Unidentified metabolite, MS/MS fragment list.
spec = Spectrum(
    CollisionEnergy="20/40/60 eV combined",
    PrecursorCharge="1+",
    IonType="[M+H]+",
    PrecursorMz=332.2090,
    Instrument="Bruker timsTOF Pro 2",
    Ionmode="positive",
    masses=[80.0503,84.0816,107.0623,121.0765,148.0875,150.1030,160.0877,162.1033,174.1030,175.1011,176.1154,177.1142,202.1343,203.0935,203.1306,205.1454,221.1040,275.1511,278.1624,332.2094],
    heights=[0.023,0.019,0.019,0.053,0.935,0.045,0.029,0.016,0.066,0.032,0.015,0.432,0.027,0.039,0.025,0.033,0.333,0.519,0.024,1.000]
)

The [M+H]+ assignment implies a neutral mass of 332.2090 - 1.0073 = 331.2017 Da.
Q: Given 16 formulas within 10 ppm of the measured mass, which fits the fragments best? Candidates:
C17H25N5O2 +2.7 ppm, 95%
C17H33NOS2 +4.1 ppm, 34%
C12H23F2N9 -8.2 ppm, 60%
C22H25N3 -9.4 ppm, 44%
For C17H25N5O2, m/z 221.1040 corresponds to C10H13N4O2+; C12H23F2N9 offers no such fragment.
C17H25N5O2 accounts for the largest share of fragment intensity and is selected (+2.7 ppm, RDBE 8).
Fragments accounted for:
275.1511 C14H19N4O2+, loss of C3H7N
221.1040 C10H13N4O2+, loss of C7H13N
177.1142 C9H13N4+, loss of C8H13NO2
174.1030 C10H12N3+, loss of C7H14N2O2
148.0875 C8H10N3+, loss of C9H16N2O2
Interpreted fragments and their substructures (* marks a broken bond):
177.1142 *c1cnc(N2CCN(C)CC2)nc1*
Our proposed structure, CN1CCN(c2ncc3c(n2)CCN(C(=O)OC2CCC2)C3)CC1, matches the formula C17H25N5O2.
